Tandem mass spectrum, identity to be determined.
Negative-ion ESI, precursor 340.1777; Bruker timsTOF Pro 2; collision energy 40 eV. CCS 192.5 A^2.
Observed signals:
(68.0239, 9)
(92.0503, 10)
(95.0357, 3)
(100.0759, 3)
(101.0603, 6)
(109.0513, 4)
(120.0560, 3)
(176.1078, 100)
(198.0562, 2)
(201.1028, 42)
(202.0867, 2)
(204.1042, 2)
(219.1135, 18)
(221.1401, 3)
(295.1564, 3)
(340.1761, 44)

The [M-H]- assignment implies a neutral mass of 340.1777 + 1.0073 = 341.1850 Da.
10 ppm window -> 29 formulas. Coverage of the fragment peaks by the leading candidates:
C18H23N5O2 -0.6 ppm, 100%
C9H25FN9O2P -0.9 ppm, 98%
C15H24FN5O3 -3.9 ppm, 99%
C16H28N3O3P -5.4 ppm, 99%
Assigned: C18H23N5O2; ppm error -0.6; rings + double bonds 10.
With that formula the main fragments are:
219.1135 C12H15N2O2-, loss of C6H7N3
201.1028 C12H13N2O-, loss of C6H9N3O
176.1078 C11H14NO-, loss of C7H8N4O
120.0560 C6H6N3-, loss of C12H16N2O2
109.0513 C4H5N4-, loss of C14H17NO2
92.0503 C6H6N-, loss of C12H16N4O2
68.0239 C2H2N3-, loss of C16H20N2O2
Structural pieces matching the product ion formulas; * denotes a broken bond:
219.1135 *NC(=O)c1ccccc1NC(=O)C(C)(C)C
176.1078 *c1ccccc1NC(=O)C(C)(C)C
120.0560 *C1CCCn2ncnc21
92.0503 *Nc1ccccc1*
Our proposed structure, CC(C)(C)C(=O)Nc1ccccc1C(=O)NC1CCCn2ncnc21, matches the formula C18H23N5O2.
